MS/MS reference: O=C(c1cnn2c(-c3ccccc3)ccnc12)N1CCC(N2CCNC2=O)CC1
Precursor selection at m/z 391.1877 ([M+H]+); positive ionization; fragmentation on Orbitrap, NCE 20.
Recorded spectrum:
strong (>30%): 240.077
medium (5-30%): 196.108 [C9H14N3O2+] 222.067 [C13H8N3O+] 391.187 [C21H23N6O2+]
